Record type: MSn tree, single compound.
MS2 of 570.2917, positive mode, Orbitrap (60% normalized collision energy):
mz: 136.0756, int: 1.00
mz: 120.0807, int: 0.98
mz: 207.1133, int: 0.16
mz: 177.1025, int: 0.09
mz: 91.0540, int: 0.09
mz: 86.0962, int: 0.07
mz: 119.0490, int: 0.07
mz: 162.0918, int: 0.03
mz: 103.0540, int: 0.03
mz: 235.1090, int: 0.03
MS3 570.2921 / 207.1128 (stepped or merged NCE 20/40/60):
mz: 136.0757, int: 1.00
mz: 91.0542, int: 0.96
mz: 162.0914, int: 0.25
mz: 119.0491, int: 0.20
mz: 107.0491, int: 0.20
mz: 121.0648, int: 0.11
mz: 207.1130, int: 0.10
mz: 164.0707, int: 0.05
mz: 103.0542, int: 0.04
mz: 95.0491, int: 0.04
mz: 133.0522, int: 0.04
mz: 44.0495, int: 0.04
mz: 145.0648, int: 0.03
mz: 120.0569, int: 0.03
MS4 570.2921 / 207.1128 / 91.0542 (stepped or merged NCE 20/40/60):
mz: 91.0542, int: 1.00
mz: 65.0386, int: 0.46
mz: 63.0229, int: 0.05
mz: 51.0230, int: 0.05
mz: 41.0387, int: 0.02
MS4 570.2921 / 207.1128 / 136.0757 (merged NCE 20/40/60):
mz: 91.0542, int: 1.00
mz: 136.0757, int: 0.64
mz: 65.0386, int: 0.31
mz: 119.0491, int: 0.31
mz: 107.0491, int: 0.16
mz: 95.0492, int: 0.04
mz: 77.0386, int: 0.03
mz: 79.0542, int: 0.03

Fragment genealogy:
C29H40N5O7+, minus C18H25N3O5 gives C11H15N2O2+, minus C4H8N2O2 gives C7H7+
C29H40N5O7+, minus C18H25N3O5 gives C11H15N2O2+, minus C3H5NO gives C8H10NO+
1. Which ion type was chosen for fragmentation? [M+H]+
2. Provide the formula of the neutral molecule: C29H39N5O7
3. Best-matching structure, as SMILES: CC(C)CC(NC(=O)C(Cc1ccccc1)NC(=O)CNC(=O)C(C)NC(=O)C(N)Cc1ccc(O)cc1)C(=O)O
4. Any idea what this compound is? DADLE
